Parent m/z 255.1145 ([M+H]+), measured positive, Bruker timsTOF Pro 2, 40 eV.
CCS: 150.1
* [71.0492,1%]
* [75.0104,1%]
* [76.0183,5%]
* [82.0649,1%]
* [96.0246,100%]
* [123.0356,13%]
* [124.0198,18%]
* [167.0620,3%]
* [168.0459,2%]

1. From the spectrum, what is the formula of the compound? C12H15FN2O3
2. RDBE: 6
3. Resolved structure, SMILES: COCC1CN(C(=O)c2ccc(F)cn2)CCO1
